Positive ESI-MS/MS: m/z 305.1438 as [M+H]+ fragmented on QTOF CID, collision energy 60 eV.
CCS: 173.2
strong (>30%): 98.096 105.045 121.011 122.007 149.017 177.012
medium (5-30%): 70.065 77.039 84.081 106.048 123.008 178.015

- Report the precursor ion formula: C15H21N4OS+
- Label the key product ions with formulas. 177.012 C8H5N2OS+; 149.017 C7H5N2S+; 122.007 C6H4NS+; 98.096 C6H12N+; 84.081 C5H10N+; 70.065 C4H8N+
- Are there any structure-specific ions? 70.065 = pyrrolinium (proline/pyrrolidine immonium)
- Neutral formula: C15H20N4OS
- Rings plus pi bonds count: 8
- Can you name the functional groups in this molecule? amide; tertiary amine; pyrrolidine; thiophene; pyrazole
- Which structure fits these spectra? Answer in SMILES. CN(CC1CCCN1C)C(=O)c1ccc(-c2cc[nH]n2)s1
